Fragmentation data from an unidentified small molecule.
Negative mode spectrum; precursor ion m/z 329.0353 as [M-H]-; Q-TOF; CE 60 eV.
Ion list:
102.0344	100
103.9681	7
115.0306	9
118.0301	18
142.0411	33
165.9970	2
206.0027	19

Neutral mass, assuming [M-H]-: 329.0353 + 1.0073 = 330.0426 Da.
Formula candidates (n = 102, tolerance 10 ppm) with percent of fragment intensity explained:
C14H10N4O4S +0.9 ppm, 100%
C13H12ClFN2O5 +2.1 ppm, 100%
C11H11FN4O5S -2.6 ppm, 100%
Coverage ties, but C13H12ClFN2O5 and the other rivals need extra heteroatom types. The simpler C14H10N4O4S is right (+0.9 ppm; RDBE 12).
Sub-formulas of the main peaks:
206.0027 C8H4N3O2S-, loss of C6H5NO2
115.0306 C7H3N2-, loss of C7H6N2O4S
102.0344 C7H4N-, loss of C7H5N3O4S
Formula C14H10N4O4S - structure o1ccc(-c2nnc(NS(=O)(=O)c3cccc(C#N)c3)o2)c1C.
